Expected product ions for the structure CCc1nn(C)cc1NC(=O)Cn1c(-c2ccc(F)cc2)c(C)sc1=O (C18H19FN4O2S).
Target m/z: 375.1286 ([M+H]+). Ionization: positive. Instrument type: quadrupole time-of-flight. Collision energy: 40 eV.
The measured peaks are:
133.045 / 2; 162.072 / 3; 167.033 / 7; 194.044 / 100; 222.039 / 11
